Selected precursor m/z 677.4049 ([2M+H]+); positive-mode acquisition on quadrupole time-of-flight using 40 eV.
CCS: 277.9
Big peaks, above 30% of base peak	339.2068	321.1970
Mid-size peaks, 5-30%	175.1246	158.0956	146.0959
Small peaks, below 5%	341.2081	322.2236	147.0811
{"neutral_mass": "338.1994", "formula": "C21H26N2O2", "smiles": "C(=O)(c1ccc(C(C)C)cc1)N1CCC(O)(Cc2ccccn2)CC1", "name": "1-[4-(propan-2-yl)benzoyl]-4-[(pyridin-2-yl)methyl]piperidin-4-ol"}
